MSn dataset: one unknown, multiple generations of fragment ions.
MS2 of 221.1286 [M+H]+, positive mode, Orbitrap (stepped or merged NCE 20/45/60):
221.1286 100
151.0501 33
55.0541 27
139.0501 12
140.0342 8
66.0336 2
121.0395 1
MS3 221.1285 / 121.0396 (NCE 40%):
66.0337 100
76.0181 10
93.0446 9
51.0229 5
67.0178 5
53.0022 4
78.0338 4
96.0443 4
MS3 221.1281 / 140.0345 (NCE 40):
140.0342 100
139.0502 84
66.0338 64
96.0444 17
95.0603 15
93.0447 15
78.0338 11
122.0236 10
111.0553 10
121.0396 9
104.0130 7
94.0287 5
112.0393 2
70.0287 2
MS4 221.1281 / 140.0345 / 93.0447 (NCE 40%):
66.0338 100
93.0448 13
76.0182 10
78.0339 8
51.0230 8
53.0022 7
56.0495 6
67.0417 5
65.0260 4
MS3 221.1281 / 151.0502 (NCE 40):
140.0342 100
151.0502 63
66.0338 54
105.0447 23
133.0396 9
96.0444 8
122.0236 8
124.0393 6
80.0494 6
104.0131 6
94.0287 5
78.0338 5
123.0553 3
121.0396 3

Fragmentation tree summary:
C12H17N2O2+, minus C6H12O gives C6H5N2O+
C12H17N2O2+, minus C5H10 gives C7H7N2O2+
formula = C12H16N2O2
smiles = CC1CCCCN1c1cc(C(=O)O)ccn1
